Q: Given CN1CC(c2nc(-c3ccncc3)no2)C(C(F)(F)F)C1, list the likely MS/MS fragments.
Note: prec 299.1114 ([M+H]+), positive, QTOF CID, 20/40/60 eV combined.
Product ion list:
299.1126 [100] = C13H14F3N4O+
121.0403 [27] = C6H5N2O+
242.0543 [22] = C10H7F3N3O+
152.0689 [10] = C6H9F3N+
256.0702 [8] = C11H9F3N3O+
105.0453 [6]
180.0640 [5]
120.0563 [3]
112.0562 [3] = C6H7FN+
132.0590 [3]
109.0264 [2] = C4H4F3+
